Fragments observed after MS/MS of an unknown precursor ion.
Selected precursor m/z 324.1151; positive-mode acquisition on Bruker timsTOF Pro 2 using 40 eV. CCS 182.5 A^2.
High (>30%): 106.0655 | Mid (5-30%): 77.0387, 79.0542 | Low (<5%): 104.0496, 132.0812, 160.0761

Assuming [M+H]+, subtracting the adduct gives 324.1151 - 1.0073 = 323.1078 Da for the neutral.
formula_candidates=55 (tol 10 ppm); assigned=C18H14FN3O2; error=+2.5 ppm; rdbe=13
Diagnostic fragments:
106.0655 C7H8N+, loss of C11H7FN2O2
79.0542 C6H7+, loss of C12H8FN3O2
77.0387 C6H5+, loss of C12H10FN3O2; phenyl
Portions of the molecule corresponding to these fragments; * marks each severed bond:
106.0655 *CN(*)c1ccccc1
79.0542 *c1ccccc1
77.0387 *c1ccccc1
Hence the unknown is N#Cc1ccc(F)c(NC(=O)C2CC(=O)N(c3ccccc3)C2)c1, corresponding to C18H14FN3O2.
Positional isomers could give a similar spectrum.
